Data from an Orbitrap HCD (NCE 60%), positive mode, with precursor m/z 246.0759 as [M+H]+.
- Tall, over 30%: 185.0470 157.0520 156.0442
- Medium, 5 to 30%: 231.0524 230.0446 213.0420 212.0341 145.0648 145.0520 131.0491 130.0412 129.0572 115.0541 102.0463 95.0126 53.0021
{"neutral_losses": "CH3 (a methyl radical) to 231.0524", "formula": "C13H11NO4", "smiles": "COc1ccccc1-c1ccc(C(=O)O)c(=O)[nH]1"}
